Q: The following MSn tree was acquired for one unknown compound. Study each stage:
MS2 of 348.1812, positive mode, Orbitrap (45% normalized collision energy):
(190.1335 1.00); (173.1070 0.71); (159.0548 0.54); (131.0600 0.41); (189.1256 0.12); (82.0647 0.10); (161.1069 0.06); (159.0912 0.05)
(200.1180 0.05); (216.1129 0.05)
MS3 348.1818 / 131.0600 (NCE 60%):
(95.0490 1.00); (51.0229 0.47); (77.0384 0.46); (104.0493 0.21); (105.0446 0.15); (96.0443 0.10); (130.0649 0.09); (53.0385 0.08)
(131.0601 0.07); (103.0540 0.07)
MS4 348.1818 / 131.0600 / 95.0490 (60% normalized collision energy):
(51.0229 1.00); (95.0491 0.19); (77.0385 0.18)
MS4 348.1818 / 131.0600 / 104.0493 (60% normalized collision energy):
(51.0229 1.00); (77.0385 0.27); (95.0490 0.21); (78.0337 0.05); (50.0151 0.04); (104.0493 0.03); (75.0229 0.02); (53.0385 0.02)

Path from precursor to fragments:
C20H22N5O+, minus C12H15N3O gives C8H7N2+, minus CHN gives C7H6N+
ADDUCT	[M+H]+
FORMULA	C20H21N5O
SMILES	O=C(Cc1[nH]nc2ccccc12)N1Cc2ncccc2N2CCCC2C1
